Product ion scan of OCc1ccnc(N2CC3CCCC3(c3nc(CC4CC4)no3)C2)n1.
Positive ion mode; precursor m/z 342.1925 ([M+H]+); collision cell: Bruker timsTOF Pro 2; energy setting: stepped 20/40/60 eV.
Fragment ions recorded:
strong (>30%): 218.129 [C12H16N3O+] 342.193 [C18H24N5O2+]
medium (5-30%): 138.067 [C6H8N3O+] 172.087 [C10H10N3+] 200.119 [C12H14N3+]
weak (<5%): 77.039 79.055 [C6H7+] 81.045 [C4H5N2+] 81.071 [C6H9+] 91.055 [C7H7+] 93.045 [C5H5N2+] 93.071 [C7H9+] 108.056 [C5H6N3+] 109.040 [C5H5N2O+] 120.056 [C6H6N3+] 126.067 [C5H8N3O+] 134.072 [C7H8N3+] 152.082 [C7H10N3O+] 171.081 246.125
